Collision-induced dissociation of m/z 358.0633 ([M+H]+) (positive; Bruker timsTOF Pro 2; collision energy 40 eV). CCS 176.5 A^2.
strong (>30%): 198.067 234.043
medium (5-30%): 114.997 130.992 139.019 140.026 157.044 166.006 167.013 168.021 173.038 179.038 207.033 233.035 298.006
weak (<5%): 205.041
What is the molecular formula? C14H16ClN3O4S. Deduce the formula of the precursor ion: C14H17ClN3O4S+. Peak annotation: 168.021 C8H7ClNO+; 157.044 C6H9N2OS+; 140.026 C7H7ClN+; 130.992 C3H3N2O2S+; 114.997 C3H3N2OS+. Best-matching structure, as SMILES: Cc1ccc(Cl)c(C(=O)O)c1NS(=O)(=O)c1cn(C(C)C)cn1.
